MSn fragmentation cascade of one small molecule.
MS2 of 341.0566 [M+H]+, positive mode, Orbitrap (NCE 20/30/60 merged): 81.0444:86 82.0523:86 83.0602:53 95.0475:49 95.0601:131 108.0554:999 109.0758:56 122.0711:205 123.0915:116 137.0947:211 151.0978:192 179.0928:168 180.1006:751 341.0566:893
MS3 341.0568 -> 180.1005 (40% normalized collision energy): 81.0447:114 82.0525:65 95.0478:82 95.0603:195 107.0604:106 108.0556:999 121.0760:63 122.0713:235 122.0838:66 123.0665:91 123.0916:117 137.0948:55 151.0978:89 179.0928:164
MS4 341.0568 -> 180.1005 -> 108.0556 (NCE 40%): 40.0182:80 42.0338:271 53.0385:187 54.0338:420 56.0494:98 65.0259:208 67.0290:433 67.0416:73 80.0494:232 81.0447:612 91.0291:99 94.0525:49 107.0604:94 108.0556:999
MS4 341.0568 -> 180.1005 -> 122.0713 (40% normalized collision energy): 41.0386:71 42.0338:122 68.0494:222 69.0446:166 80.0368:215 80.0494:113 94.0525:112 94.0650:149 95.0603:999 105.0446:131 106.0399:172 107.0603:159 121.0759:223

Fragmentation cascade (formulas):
C14H15Cl2N4O2+ -(C6H3Cl2O)-> C8H12N4O+ -(C3H6NO)-> C5H6N3+
Question: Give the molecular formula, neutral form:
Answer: C14H14Cl2N4O2
Question: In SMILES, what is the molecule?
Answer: O(c1cc(Cl)ccc1Cl)C(C)C(=O)NN=Cc1ccnn1C
Question: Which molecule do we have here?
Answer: 2-(2,5-dichlorophenoxy)-N'-[(E)-(1-methyl-1H-pyrazol-5-yl)methylidene]propanehydrazide
